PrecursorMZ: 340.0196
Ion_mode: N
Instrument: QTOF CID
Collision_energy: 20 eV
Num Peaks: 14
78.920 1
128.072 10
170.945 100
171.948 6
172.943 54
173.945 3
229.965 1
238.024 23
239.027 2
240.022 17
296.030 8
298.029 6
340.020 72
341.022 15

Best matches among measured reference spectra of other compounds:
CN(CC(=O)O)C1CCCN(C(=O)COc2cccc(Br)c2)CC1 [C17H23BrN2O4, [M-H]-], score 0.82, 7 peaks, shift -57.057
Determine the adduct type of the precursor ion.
[M-H]-
Neutral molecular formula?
C14H16BrNO4
Major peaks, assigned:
238.024 C11H13BrN-; 170.945 C6H4BrO-; 128.072 C6H10NO2-
Which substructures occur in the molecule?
carboxylic acid, amide, benzene ring, piperidine, aryl bromide
Proposed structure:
c1ccc(OCC(=O)N2CCCC(C(=O)O)C2)cc1Br
